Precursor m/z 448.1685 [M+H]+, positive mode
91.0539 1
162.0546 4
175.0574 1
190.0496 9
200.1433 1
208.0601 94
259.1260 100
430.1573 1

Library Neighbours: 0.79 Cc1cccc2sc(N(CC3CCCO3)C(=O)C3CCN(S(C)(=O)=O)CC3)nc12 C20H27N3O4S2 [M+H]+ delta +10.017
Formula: C25H25N3O3S
Smiles: CCc1sc(NC(=O)c2cc3c([nH]c2=O)CCCC3=O)nc1-c1ccc2c(c1)CCCC2
Instrument: Orbitrap ID-X
Collision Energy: NCE 60
